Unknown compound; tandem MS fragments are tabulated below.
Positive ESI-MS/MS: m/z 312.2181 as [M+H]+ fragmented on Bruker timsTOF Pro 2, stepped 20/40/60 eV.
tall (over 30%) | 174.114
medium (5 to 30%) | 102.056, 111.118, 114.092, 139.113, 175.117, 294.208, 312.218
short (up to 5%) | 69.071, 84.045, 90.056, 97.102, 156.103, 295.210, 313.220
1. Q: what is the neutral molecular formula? C17H29NO4
2. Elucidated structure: N(CCC(=O)O)(C(=O)CC1CCCCCC1)C1CCOCC1
